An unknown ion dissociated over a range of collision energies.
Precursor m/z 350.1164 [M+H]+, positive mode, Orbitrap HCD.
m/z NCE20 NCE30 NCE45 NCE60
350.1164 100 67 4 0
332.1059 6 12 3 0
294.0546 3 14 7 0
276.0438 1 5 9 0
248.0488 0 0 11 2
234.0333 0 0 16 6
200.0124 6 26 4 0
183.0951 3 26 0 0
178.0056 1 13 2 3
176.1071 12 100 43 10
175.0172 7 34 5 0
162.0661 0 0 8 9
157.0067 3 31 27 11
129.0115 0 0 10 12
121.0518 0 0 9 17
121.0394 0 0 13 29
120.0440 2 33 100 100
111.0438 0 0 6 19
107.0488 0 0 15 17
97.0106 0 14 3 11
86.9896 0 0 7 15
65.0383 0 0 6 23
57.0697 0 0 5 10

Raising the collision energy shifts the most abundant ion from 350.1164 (C16H20N3O4S+) to 120.0440 (C7H6NO+).
Q: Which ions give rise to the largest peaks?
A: 332.1059 C16H18N3O3S+; 294.0546 C12H12N3O4S+; 248.0488 C11H10N3O2S+; 234.0333 C10H8N3O2S+; 200.0124 C6H6N3O3S+; 176.1071 C11H14NO+; 175.0172 C5H7N2O3S+; 157.0067 C5H5N2O2S+
Q: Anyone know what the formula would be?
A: C16H19N3O4S
Q: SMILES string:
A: CCCCOc1ccc(C=NNC2=NC(=O)C(CC(=O)O)S2)cc1
